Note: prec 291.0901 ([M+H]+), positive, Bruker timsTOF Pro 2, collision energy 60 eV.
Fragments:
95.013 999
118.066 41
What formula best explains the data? C15H15ClN2O2. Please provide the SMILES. c1(C(=O)N2CCN(c3cccc(Cl)c3)CC2)ccco1.
